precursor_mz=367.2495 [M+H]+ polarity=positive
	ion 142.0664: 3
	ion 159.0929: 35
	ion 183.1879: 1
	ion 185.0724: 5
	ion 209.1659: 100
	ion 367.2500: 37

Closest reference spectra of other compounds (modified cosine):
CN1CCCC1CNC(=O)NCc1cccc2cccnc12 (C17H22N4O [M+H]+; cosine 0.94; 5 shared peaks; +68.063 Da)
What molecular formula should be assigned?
C22H30N4O
Major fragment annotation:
209.1659 C12H21N2O+; 185.0724 C11H9N2O+; 159.0929 C10H11N2+
Title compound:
1-(1-cyclohexylpiperidin-4-yl)-3-[(quinolin-8-yl)methyl]urea
Annotated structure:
O=C(NCc1cccc2cccnc12)NC1CCN(C2CCCCC2)CC1
Which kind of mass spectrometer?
Bruker timsTOF Pro 2
Which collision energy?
20 eV
CCS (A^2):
192.0
